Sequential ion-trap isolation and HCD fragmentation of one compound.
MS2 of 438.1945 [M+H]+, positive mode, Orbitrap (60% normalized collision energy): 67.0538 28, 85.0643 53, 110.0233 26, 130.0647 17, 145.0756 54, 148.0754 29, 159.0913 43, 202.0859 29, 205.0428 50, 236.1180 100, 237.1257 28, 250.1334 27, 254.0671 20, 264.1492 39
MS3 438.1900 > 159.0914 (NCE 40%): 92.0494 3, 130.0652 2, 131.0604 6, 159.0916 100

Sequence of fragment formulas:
C23H28N5O2S+ -(C13H17N3O2S)-> C10H11N2+
1. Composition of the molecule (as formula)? C23H27N5O2S
2. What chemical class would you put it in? Benzene and substituted derivatives / Sulfanilides
3. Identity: 1-ETHYL-N-{3-[2-(1-PROPYL-1H-1,3-BENZODIAZOL-2-YL)ETHYL]PHENYL}-1H-PYRAZOLE-4-SULFONAMIDE
4. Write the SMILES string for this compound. CCCn1c(CCc2cccc(NS(=O)(=O)c3cnn(CC)c3)c2)nc2ccccc21
